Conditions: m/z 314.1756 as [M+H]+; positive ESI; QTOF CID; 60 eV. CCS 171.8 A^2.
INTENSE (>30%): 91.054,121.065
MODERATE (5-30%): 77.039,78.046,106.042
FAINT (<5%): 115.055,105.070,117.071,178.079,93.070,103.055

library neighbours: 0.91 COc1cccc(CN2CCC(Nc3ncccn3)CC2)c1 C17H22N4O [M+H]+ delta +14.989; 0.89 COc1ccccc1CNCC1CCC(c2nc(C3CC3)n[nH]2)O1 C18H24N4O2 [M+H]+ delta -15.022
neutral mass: 313.1678
formula: C19H23NO3
diagnostic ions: 91.054 = benzyl/tropylium; 77.039 = phenyl
groups: amide; methoxy; benzene ring
smiles: COc1cccc(COC(C)C(=O)NC(C)c2ccccc2)c1
